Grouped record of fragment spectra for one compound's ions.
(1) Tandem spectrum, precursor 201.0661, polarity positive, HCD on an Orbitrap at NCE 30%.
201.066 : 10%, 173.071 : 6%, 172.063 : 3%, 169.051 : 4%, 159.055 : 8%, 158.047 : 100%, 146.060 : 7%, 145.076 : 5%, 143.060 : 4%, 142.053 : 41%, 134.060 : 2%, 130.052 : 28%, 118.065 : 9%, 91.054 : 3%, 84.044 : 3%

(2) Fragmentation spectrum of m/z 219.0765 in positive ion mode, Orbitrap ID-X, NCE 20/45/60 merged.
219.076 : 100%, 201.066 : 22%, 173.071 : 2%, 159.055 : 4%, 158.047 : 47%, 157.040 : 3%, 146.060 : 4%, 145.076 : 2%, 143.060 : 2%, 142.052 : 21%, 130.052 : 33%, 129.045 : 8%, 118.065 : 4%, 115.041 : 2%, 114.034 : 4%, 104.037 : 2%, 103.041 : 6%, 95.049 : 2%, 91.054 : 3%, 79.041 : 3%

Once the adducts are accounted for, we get 218.0694 from 201.0661 as [M+H-H2O]+, 218.0692 from 219.0765 as [M+H]+.
- Neutral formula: C11H10N2O3
- Which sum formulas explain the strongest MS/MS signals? from the [M+H]+ precursor, 201.066 C11H9N2O2+, 158.047 C9H6N2O+, 142.052 C9H6N2+, 130.052 C8H6N2+, 129.045 C8H5N2+
- Compound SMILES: c1cn(-c2ccc(OC)cc2)nc1C(=O)O
